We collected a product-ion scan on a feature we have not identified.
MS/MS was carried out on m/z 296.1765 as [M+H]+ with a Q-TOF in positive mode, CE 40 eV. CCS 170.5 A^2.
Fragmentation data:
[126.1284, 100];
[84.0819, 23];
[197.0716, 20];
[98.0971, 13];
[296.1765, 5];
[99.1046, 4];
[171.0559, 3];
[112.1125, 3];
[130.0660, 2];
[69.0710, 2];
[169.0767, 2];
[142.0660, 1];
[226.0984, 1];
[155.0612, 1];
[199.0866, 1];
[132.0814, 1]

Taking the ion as [M+H]+, the neutral mass is 296.1765 - 1.0073 = 295.1692 Da.
Even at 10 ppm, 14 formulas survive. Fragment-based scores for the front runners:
C10H23ClFN7 +1.6 ppm, 81%
C18H21N3O +2.6 ppm, 86%
C8H19F2N9O +3.9 ppm, 85%
C10H25N5O3S +4.8 ppm, 81%
C11H18FN9 +7.8 ppm, 71%
The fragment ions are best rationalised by C18H21N3O (delta +2.6 ppm, RDBE 10).
Here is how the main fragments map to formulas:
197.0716 C12H9N2O+, loss of C6H13N
171.0559 C10H7N2O+, loss of C8H15N
126.1284 C8H16N+, loss of C10H6N2O
99.1046 C6H13N+, loss of C12H9N2O
98.0971 C6H12N+, loss of C12H10N2O
84.0819 C5H10N+, loss of C13H12N2O; tetrahydropyridinium (piperidine type)
Pretty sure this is CC1CCN(CCn2cc(C#N)c(=O)c3ccccc32)CC1 - formula checks out as C18H21N3O.
